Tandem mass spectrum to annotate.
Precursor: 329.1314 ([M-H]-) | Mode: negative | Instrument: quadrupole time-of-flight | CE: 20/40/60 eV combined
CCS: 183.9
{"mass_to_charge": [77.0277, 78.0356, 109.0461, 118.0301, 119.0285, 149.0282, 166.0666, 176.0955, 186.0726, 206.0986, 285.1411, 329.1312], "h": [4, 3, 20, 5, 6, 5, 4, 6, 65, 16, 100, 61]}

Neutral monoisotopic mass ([M-H]-): 329.1314 + 1.0073 = 330.1387 Da
Filtering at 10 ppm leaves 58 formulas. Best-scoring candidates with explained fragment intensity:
C18H19FN2O3 +2.1 ppm, 100%
C18H22N2O2S -4.6 ppm, 100%
C12H20FN6O2P +5.3 ppm, 100%
Coverage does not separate C18H19FN2O3 from C18H22N2O2S; the formula is C18H19FN2O3 (+2.1 ppm, RDBE 10).
Sub-formulas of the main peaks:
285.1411 C17H18FN2O-, loss of carbon dioxide (CO2)
206.0986 C12H13FNO-, loss of C6H5NO2
176.0955 C10H12N2O-, loss of C8H6FO2
119.0285 C8H4F-, loss of C10H14N2O3
109.0461 C7H6F-, loss of C11H12N2O3
Candidate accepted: CC(C)CN(Cc1ccccc1F)C(=O)c1cc(C(=O)O)ccn1, C18H19FN2O3.
A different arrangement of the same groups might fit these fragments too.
